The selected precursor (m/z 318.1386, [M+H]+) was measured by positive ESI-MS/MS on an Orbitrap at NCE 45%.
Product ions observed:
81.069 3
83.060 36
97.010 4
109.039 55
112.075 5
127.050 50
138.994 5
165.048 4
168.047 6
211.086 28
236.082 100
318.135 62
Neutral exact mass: 317.1310
Candidate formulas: C15H19N5OS (+0.9 ppm), C12H20FN5O2S (-2.7 ppm), C13H21FN3O3P (+2.7 ppm), C10H14F3N9 (-3.5 ppm), C14H24ClN3OS (-4.8 ppm); 21 CHNOPSFCl formulas within 5 ppm
Molecular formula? C15H19N5OS
Loss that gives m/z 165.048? C7H11N3O
Suggested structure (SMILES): C1(COc2ccc(C3CC3)nn2)CCN(c2nncs2)CC1
